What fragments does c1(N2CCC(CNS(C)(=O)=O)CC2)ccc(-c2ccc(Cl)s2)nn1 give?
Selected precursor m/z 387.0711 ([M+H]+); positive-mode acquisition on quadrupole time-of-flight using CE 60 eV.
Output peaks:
224.0069 <100>
196.9955 <79>
236.0053 <75> <C10H7ClN3S+>
238.0208 <66> <C10H9ClN3S+>
212.0060 <38> <C8H7ClN3S+>
264.0367 <37> <C12H11ClN3S+>
250.0207 <37> <C11H9ClN3S+>
161.0176 <34> <C8H5N2S+>
278.0525 <34> <C13H13ClN3S+>
194.9786 <31> <C8H4ClN2S+>
223.0101 <31>
210.0026 <29>
195.9918 <25>
211.0058 <25>
202.0438 <19> <C10H8N3S+>
141.9647 <18>
CCS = 189.4
